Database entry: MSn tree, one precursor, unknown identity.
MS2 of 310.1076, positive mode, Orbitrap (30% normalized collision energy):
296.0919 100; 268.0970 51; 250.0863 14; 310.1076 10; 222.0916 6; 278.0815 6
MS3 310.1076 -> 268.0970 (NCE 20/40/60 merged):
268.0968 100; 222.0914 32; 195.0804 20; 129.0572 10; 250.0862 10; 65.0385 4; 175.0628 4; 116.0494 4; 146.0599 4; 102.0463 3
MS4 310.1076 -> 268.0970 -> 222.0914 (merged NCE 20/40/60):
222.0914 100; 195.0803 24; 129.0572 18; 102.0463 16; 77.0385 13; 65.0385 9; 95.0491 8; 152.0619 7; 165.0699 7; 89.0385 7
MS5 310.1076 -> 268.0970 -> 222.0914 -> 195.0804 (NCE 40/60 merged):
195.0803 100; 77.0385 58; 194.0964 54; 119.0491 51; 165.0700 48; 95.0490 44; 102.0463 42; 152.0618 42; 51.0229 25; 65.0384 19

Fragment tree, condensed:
C18H16NO4+ -(C2H2O)-> C16H14NO3+ -(CH2O2)-> C15H12NO+ -(CHN)-> C14H11O+
adduct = [M+H]+
formula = C18H15NO4
smiles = COC(=O)c1nc(C)c2cc(Oc3ccccc3)ccc2c1O
